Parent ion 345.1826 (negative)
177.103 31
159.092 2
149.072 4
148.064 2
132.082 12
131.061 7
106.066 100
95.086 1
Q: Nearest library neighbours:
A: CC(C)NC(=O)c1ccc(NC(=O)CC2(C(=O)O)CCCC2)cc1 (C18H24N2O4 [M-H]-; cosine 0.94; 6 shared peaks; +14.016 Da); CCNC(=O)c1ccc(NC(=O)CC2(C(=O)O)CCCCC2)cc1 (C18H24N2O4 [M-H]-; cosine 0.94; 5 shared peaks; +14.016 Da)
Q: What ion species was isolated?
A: [M-H]-
Q: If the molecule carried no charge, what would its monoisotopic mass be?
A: 346.1893
Q: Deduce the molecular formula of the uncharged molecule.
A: C19H26N2O4
Q: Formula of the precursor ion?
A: C19H25N2O4-
Q: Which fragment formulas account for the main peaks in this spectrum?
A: 177.103 C10H13N2O-; 132.082 C9H10N-; 106.066 C7H8N-
Q: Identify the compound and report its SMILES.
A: CCNC(=O)c1ccc(NC(=O)CC2(C(=O)O)CCCCC2)c(C)c1
Q: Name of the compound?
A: 1-({[4-(ethylcarbamoyl)-2-methylphenyl]carbamoyl}methyl)cyclohexane-1-carboxylic acid
Q: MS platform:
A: Bruker timsTOF Pro 2
Q: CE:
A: 60 eV
Q: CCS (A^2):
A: 192.8
